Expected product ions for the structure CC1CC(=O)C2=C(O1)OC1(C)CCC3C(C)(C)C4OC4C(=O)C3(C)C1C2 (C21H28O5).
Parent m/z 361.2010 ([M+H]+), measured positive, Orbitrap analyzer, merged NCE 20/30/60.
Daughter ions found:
S [30-100%]:
203.1430 361.2007
M [5-30%]:
69.0332 99.0074 119.0853 123.0438 141.0544 170.1090 175.1481 185.1324 325.1796 343.1903
